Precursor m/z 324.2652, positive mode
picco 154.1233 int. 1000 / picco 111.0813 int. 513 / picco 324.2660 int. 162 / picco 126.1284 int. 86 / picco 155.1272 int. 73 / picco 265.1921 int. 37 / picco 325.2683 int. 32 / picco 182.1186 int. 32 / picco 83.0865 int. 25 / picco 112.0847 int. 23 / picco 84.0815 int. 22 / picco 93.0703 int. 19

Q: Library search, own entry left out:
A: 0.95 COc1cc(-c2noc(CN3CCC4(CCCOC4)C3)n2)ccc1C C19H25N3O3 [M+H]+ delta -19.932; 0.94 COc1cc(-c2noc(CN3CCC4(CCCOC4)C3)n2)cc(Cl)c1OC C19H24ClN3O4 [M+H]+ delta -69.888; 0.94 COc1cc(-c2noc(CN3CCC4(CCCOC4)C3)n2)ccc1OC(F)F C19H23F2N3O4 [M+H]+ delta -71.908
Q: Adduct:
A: [M+H]+
Q: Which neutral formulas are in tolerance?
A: C15H34FN3O3 (-1.5 ppm), C18H33N3O2 (+2.0 ppm), C13H31F2N7 (-9.2 ppm); 7 CHNOPSFCl formulas within 10 ppm
Q: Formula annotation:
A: C18H33N3O2
Q: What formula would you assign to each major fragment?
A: 265.1921 C15H25N2O2+, 182.1186 C10H16NO2+, 154.1233 C9H16NO+, 126.1284 C8H16N+, 111.0813 C7H11O+
Q: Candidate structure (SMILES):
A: CC(C)N1CCC(NC(=O)CN2CCC3(CCCOC3)C2)CC1
Q: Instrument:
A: Bruker timsTOF Pro 2
Q: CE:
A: 40 eV
Q: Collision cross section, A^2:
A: 183.1
